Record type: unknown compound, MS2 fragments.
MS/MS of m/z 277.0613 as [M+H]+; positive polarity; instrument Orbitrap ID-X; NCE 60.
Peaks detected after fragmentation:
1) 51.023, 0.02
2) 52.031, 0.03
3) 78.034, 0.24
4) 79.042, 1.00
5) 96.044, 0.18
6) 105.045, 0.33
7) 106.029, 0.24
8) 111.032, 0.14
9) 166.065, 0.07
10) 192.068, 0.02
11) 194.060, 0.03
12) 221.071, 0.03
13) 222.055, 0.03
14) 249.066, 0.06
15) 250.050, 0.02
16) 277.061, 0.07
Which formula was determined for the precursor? C16H9N2O3+. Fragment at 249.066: C15H9N2O2+. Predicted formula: C16H8N2O3. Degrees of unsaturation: 14. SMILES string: c1(-c2cccnc2)nc2c(o1)C(=O)c1ccccc1C2=O. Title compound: SJB3-019A.
